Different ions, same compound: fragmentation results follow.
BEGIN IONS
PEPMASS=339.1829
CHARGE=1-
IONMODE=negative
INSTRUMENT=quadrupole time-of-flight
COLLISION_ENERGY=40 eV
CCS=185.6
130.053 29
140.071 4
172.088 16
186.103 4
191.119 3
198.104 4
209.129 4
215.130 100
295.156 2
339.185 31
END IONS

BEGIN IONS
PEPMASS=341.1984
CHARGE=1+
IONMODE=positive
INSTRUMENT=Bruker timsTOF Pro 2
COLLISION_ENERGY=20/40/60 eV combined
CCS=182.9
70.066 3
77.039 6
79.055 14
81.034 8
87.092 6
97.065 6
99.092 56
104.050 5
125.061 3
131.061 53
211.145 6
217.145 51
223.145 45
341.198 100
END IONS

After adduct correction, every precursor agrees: 340.1902 from 339.1829 as [M-H]-; 340.1911 from 341.1984 as [M+H]+.
Question: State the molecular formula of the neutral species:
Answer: C19H24N4O2
Question: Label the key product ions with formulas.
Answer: from the [M+H]+ precursor, 223.145 C12H19N2O2+, 217.145 C12H17N4+, 131.061 C8H7N2+, 99.092 C5H11N2+, 79.055 C6H7+
Question: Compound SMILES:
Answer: O=C(C1CC2CCC1O2)N1CCN(Cc2nc3ccccc3[nH]2)CC1
Question: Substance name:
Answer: 2-[(4-{7-oxabicyclo[2.2.1]heptane-2-carbonyl}piperazin-1-yl)methyl]-1H-1,3-benzodiazole
